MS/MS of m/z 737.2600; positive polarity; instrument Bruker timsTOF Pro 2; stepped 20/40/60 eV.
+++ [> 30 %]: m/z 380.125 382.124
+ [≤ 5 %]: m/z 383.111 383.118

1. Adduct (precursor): [2M+Na]+
2. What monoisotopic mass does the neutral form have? 357.1356
3. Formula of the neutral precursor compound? C18H20ClN5O
